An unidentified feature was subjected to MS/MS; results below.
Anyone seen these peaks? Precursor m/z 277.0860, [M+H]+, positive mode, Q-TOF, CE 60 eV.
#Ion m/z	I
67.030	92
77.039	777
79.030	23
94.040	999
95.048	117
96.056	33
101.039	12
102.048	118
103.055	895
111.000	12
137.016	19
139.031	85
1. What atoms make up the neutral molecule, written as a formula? C13H13ClN4O
2. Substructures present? amide; aniline nitrogen; benzene ring; aryl chloride
3. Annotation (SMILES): Nc1nccnc1C(=O)NCCc1ccc(Cl)cc1
4. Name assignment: 3-amino-N-[2-(4-chlorophenyl)ethyl]pyrazine-2-carboxamide
